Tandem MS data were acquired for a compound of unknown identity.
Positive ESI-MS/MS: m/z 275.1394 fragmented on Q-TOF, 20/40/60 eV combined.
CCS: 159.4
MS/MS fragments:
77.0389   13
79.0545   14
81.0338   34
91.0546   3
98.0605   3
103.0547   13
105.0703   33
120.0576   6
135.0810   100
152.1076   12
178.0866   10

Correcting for [M+H]+, the parent compound comes out at 275.1394 - 1.0073 = 274.1321 Da.
18 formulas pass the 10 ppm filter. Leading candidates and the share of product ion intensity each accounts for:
C15H18N2O3 +1.4 ppm, 100%
C9H19N6O2P +5.2 ppm, 100%
C8H15FN8O2 +7.0 ppm, 100%
Equal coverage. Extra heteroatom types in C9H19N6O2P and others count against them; C15H18N2O3 stands (+1.4 ppm, RDBE 8).
MS2 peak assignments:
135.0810 C9H11O+, loss of C6H8N2O2
105.0703 C8H9+, loss of C7H10N2O3
81.0338 C5H5O+, loss of C10H14N2O2
79.0545 C6H7+, loss of C9H12N2O3
77.0389 C6H5+, loss of C9H14N2O3; phenyl
Matched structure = 3-[(furan-2-yl)methyl]-1-[2-(2-methoxyphenyl)ethyl]urea, C15H18N2O3, C(=O)(NCCc1ccccc1OC)NCc1ccco1
